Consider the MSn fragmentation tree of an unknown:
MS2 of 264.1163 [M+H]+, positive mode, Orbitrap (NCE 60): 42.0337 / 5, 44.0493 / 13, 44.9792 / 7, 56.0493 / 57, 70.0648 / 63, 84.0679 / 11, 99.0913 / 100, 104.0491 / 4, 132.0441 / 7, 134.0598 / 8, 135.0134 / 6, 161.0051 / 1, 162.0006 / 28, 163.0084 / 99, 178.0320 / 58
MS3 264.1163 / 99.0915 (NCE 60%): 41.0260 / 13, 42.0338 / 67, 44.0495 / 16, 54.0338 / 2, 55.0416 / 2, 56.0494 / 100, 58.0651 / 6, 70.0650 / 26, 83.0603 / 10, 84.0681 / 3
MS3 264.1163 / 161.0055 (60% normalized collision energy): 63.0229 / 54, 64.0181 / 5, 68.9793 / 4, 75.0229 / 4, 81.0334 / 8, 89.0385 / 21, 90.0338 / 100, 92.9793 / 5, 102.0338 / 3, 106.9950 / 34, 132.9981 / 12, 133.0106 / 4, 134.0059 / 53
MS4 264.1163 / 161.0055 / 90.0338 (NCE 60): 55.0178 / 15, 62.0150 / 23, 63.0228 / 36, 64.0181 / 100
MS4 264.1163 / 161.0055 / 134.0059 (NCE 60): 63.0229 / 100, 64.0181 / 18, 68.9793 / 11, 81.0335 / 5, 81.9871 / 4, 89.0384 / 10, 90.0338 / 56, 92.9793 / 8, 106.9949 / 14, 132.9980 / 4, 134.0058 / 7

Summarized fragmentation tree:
C13H18N3OS+, minus C8H7NOS gives C5H11N2+
C13H18N3OS+, minus C4H13N3 gives C9H5OS+
Molecular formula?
C13H17N3OS
In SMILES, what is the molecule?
COc1ccc2nc(CN3CCNCC3)sc2c1
